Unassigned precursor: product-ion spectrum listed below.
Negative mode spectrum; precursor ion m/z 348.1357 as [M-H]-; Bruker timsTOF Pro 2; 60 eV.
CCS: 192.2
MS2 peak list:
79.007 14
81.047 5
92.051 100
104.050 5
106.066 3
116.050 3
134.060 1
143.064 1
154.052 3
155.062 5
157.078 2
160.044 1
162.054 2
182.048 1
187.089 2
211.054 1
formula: C20H19N3O3
smiles: COCc1c(C(=O)Nc2ccc3c(c2)COC3)cnn1-c1ccccc1
